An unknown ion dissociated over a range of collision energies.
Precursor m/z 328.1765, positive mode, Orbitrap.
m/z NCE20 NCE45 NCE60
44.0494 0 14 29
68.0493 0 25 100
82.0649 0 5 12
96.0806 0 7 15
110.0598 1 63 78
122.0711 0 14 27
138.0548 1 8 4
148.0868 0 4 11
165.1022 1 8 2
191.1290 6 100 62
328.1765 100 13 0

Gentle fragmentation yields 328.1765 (C17H22N5O2+) as the main ion, while stronger fragmentation makes 68.0493 (C4H6N+) the main ion.
Q: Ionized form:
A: [M+H]+
Q: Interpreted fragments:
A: 191.1290 C10H15N4+; 148.0868 C8H10N3+; 122.0711 C6H8N3+; 110.0598 C6H8NO+; 96.0806 C6H10N+; 82.0649 C5H8N+; 68.0493 C4H6N+; 44.0494 C2H6N+
Q: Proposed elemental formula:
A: C17H21N5O2
Q: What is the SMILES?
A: Cc1noc(C)c1CC(=O)N1CC2CN(c3cnccn3)CC2C1
